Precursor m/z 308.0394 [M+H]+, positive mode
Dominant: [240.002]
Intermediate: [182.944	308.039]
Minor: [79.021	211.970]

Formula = C13H14BrN3O
Fragments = 240.002 C10H11BrNO+; 182.944 C7H4BrO+
Smiles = O=C(NCCCn1ccnc1)c1ccccc1Br
Instrument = Orbitrap ID-X
Collision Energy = NCE 20%
